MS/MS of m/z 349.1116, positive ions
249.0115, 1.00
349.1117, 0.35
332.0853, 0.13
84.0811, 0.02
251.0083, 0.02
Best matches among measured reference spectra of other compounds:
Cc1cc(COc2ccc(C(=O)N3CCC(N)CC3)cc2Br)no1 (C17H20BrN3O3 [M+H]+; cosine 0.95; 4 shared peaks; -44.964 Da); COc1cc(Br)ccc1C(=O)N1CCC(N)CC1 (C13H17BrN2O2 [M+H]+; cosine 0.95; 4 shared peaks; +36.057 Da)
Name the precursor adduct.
[M+H]+
Possible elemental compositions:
C18H18ClFN2O2 (+0.7 ppm), C11H20F4N4S2 (-6.4 ppm), C9H11F3N10O2 (+7.1 ppm), C19H21FOS2 (+7.3 ppm), C11H12F4N8O (-7.7 ppm); 95 CHNOPSFCl formulas within 10 ppm
What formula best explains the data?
C18H18ClFN2O2
Major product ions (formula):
332.0853 C18H16ClFNO2+, 249.0115 C13H7ClFO2+
Which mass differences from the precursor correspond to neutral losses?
H3N (ammonia) to 332.0853
Which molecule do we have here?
1-[5-chloro-2-(4-fluorophenoxy)benzoyl]piperidin-4-amine
Tentative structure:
NC1CCN(C(=O)c2cc(Cl)ccc2Oc2ccc(F)cc2)CC1
MS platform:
Bruker timsTOF Pro 2
Energy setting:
20 eV
Collision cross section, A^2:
182.3
